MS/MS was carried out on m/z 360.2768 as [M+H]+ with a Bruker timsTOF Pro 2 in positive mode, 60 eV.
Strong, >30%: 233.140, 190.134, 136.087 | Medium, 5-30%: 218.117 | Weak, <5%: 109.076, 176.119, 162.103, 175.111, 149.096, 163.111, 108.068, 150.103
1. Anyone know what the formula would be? C20H33N5O
2. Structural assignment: CCCC1CCCCN1C(=O)NC1CCN(c2cc(CC)ncn2)CC1
